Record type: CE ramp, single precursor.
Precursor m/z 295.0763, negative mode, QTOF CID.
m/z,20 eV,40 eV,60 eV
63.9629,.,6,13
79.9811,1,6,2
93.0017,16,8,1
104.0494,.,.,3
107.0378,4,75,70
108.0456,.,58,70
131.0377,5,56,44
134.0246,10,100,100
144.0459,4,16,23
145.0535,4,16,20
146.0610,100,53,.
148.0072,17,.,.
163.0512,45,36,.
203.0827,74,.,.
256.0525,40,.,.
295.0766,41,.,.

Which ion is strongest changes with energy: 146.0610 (C9H8NO-) at the low end, 134.0246 (C7H4NO2-) at the high end.
Precursor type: [M-H]-. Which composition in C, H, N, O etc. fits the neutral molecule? C13H16N2O4S. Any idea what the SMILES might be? C#CCOc1cccc(NC(=O)CNS(=O)(=O)CC)c1.
